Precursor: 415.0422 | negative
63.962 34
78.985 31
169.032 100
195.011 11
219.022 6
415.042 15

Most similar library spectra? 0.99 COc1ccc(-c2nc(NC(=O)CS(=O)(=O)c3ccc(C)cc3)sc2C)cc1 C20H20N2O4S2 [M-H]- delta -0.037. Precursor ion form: [M-H]-. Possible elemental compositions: C16H20ClF3O3S2 (+0.1 ppm), C19H16N2O5S2 (-1.4 ppm), C24H14Cl2N2O (+2.8 ppm), C23H14ClN2O2P (+3.2 ppm), C12H23Cl2FO8S (+4.8 ppm); 150 CHNOPSFCl formulas within 5 ppm. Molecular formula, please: C19H16N2O5S2. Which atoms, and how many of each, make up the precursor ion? C19H15N2O5S2-. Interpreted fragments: 219.022 C10H7N2O2S-; 195.011 C9H7O3S-; 169.032 C8H9O2S-; 78.985 CH3O2S-; 63.962 O2S-. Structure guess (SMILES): Cc1ccc(S(=O)(=O)CC(=O)Nc2nc(-c3ccc4c(c3)OCO4)cs2)cc1. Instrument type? Orbitrap ID-X. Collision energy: NCE 20/30/60 merged.
